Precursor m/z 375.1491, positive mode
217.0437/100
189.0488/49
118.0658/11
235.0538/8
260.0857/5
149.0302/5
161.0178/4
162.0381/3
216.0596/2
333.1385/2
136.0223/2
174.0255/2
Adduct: [M+H]+
Neutral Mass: 374.1413
Formula: C18H22N4O3S
Fragments: 260.0857 C13H14N3OS+, 235.0538 C11H11N2O2S+, 217.0437 C11H9N2OS+, 189.0488 C10H9N2S+, 161.0178 C8H5N2S+
Rdbe: 10
Name: N-[(4-{2-[methyl(phenyl)amino]-1,3-thiazole-4-carbonyl}morpholin-2-yl)methyl]acetamide
Smiles: CC(=O)NCC1CN(C(=O)c2csc(N(C)c3ccccc3)n2)CCO1
Instrument: Bruker timsTOF Pro 2
Collision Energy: 40 eV
Ccs: 186.4
